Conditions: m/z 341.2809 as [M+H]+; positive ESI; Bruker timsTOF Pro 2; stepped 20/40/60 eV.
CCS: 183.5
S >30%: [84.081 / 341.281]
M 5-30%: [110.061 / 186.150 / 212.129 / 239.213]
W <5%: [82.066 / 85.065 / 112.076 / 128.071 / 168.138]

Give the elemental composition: C19H36N2O3. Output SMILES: CCC(CC)(CC)CNC(=O)N1CCC(OCC2CCCO2)CC1. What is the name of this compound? N-(2,2-diethylbutyl)-4-[(oxolan-2-yl)methoxy]piperidine-1-carboxamide.
